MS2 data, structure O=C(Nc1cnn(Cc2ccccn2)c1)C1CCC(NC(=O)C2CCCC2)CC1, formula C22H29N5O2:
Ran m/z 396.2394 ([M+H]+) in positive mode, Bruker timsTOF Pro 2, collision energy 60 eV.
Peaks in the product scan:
69.070 : 23; 81.070 : 27; 83.086 : 13; 92.049 : 77; 119.061 : 13; 126.091 : 100; 158.071 : 23; 175.098 : 38
